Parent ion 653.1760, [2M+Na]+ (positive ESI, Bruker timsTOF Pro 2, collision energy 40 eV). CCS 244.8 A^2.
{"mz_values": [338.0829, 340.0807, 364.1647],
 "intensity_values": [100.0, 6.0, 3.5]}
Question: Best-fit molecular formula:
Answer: C17H17NO3S
